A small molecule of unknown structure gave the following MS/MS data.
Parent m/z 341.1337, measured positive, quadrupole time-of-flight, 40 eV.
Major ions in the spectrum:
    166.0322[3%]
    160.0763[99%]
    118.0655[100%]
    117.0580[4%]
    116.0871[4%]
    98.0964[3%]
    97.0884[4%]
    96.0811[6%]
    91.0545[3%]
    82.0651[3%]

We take [M+H]+, so the intact neutral weighs 341.1337 - 1.0073 = 340.1264 Da.
70 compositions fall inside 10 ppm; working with C16H21FN2O3S (+2.2 ppm; RDBE 7).
Observed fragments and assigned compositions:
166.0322 C8H8NOS+, loss of C8H14FNO2
118.0655 C8H8N+, loss of C8H14FNO3S
116.0871 C6H11FN+, loss of C10H11NO3S
97.0884 C6H11N+, loss of C10H11FNO3S
96.0811 C6H10N+, loss of C10H12FNO3S
91.0545 C7H7+, loss of C9H15FN2O3S; benzyl/tropylium
Candidate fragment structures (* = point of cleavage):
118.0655 *c1ccc2c(c1)N(*)CC2
116.0871 *N1CCCC(C)(F)C1
97.0884 *N1CCCC(*)(C)C1
96.0811 *N1CCCC(*)(C)C1
Everything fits CC(=O)N1CCc2ccc(S(=O)(=O)N3CCCC(C)(F)C3)cc21, a C16H21FN2O3S molecule.
Chiral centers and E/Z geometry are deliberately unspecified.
